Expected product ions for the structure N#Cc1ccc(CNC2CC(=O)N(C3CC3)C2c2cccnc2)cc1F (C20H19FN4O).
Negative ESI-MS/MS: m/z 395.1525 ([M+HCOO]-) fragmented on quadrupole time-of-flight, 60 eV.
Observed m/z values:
(116.050, 37) (C8H6N-), (120.025, 18) (C7H3FN-), (141.047, 19), (143.060, 11), (158.048, 100) (C9H6N2O-), (171.055, 33) (C10H7N2O-), (199.083, 7)
CCS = 194.1
